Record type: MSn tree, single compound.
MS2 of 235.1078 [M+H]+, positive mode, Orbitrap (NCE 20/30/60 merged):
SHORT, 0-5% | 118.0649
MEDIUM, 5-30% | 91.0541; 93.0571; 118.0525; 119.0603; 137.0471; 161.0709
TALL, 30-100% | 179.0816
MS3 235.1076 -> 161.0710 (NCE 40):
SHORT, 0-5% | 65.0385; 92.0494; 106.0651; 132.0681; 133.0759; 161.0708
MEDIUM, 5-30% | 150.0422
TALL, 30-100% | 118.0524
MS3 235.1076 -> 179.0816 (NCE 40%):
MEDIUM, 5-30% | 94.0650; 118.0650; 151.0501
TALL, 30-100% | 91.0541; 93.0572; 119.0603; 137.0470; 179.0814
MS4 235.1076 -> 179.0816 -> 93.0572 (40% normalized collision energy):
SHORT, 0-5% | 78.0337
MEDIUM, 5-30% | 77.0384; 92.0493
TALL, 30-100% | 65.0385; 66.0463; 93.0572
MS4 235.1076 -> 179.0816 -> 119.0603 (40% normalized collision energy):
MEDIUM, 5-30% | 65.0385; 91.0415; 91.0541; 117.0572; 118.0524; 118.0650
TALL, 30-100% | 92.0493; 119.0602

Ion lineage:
C12H15N2O3+ -(C3H6O2)-> C9H9N2O+
C12H15N2O3+ -(C3H4O)-> C9H11N2O2+ -(C3H4NO2)-> C6H7N+
C12H15N2O3+ -(C3H4O)-> C9H11N2O2+ -(C2H4O2)-> C7H7N2+
{"formula": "C12H14N2O3", "smiles": "CC1Nc2ccc(C(=O)O)cc2NC(=O)C1C"}
